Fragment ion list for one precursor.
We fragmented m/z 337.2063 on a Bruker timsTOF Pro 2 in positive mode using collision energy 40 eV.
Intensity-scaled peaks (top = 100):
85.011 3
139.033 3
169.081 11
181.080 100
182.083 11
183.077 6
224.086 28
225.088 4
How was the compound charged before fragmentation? [M+H]+. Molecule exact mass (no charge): 336.1984. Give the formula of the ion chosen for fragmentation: C17H29N4OS+. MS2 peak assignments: 224.086 C10H14N3OS+; 181.080 C9H13N2S+; 169.081 C8H13N2S+. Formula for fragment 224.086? C10H14N3OS+. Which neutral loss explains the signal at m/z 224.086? C7H15N. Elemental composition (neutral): C17H28N4OS. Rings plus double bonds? 6. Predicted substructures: aniline nitrogen; urea; pyrrolidine; thiazole. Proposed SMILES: N(C(=O)NCCc1csc(N2CCCC2)n1)C1CCCC(C)C1.
